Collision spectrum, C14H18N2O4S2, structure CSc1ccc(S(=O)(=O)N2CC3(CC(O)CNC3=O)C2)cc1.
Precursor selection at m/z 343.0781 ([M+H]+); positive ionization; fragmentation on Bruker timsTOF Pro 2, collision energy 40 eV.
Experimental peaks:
79.054 192 C6H7+; 82.066 69 C5H8N+; 110.060 172 C6H8NO+; 111.027 64 C6H7S+; 123.026 999 C7H7S+; 128.071 65 C6H10NO2+; 138.055 93 C7H8NO2+; 139.022 710; 142.999 76 C6H7S2+; 170.993 777 C7H7OS2+; 186.990 124 C7H7O2S2+; 219.043 110 C7H11N2O4S+
CCS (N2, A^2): 177.6
